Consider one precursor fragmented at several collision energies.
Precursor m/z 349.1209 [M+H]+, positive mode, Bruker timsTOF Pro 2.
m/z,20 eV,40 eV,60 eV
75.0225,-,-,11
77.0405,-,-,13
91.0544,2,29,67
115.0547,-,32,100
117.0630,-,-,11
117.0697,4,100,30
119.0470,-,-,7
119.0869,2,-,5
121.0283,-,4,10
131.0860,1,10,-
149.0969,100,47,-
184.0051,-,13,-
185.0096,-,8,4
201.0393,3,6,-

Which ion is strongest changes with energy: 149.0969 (C10H13O+) at the low end, 115.0547 (C9H7+) at the high end.
Candidate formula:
C17H20N2O4S
Compound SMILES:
C(OC)C(C)(NC(=O)c1ccc(S(N)(=O)=O)cc1)c1ccccc1
